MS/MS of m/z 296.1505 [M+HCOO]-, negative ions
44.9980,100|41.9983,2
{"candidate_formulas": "C14H21NO3 (+0.6 ppm), C7H21N7OS (-2.1 ppm), C11H22FNO4 (-3.9 ppm), C9H22ClN5O (+4.0 ppm), C8H22N5O2P (+4.7 ppm); 6 CHNOPSFCl formulas within 5 ppm", "formula": "C14H21NO3", "smiles": "CC(C)CC(CO)NC(=O)c1cccc(OC)c1", "name": "N-(1-hydroxy-4-methylpentan-2-yl)-3-methoxybenzamide", "instrument": "Orbitrap ID-X", "collision_energy": "NCE 60%"}
